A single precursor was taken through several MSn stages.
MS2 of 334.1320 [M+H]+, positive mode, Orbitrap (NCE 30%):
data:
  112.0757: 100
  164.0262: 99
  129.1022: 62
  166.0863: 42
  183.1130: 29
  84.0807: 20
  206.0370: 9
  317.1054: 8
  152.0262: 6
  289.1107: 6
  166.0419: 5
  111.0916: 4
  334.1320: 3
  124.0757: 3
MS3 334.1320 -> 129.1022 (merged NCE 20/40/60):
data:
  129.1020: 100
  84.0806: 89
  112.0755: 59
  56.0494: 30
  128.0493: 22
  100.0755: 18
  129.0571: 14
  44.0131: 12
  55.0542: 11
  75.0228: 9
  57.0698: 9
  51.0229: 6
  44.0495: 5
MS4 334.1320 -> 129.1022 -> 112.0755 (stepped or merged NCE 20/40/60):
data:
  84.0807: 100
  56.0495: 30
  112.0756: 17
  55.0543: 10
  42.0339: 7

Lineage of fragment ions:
C17H21ClN3O2+ -(C11H8ClNO)-> C6H13N2O+ -(H3N)-> C6H10NO+
Assigned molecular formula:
C17H20ClN3O2
Identify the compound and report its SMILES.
NC(=O)C1CCCN(C(=O)CCn2ccc3cc(Cl)ccc32)C1
